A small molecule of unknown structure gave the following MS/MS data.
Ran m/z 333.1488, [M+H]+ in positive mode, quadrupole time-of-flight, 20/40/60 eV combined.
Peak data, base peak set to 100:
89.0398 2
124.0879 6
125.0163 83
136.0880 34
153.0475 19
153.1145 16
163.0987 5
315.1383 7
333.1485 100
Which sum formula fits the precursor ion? C17H22ClN4O+
Deduce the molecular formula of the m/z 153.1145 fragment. C7H13N4+
Substructure-indicative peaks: 125.0163 = chlorobenzyl
Anyone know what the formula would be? C17H21ClN4O
Ring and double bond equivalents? 9
Molecular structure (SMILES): O=C(NCCc1nncn1C1CC1)C(C)(C)c1ccccc1Cl
